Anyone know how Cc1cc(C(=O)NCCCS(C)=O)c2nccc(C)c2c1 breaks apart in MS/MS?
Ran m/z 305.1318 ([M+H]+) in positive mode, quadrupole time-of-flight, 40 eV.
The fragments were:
big peaks (over 30%): [157.0888 [C11H11N+] 184.0762 [C12H10NO+]]
mid-size peaks (5 to 30%): [156.0812 [C11H10N+] 171.1047 184.1126 199.0870 [C12H11N2O+] 213.1026 [C13H13N2O+]]
small peaks (up to 5%): [183.0923 [C12H11N2+]]
